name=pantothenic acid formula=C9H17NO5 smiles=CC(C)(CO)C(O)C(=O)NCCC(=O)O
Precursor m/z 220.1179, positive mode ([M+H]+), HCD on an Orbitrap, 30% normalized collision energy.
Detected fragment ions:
43.0179/13 (C2H3O+);57.0699/9 (C4H9+);72.0444/13 (C3H6NO+);85.0648/15 (C5H9O+);90.0550/100 (C3H8NO2+);98.0237/15 (C4H4NO2+);103.0754/8 (C5H11O2+);116.0343/15 (C4H6NO3+);124.0758/23 (C7H10NO+);142.0865/9 (C7H12NO2+);184.0970/12 (C9H14NO3+);202.1077/11 (C9H16NO4+)
